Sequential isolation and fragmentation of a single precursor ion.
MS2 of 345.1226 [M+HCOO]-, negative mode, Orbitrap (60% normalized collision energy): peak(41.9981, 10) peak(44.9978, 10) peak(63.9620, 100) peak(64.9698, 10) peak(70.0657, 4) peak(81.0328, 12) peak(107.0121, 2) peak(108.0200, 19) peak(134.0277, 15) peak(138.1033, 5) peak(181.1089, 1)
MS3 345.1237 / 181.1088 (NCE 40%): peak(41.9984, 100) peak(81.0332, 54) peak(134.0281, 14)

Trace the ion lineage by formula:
C13H21N4O5S-, minus C5H8O4S gives C8H13N4O-
- What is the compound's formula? C12H20N4O3S
- Structure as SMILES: CC(C)(C)n1cc(NC(=O)N2CCS(=O)(=O)CC2)cn1
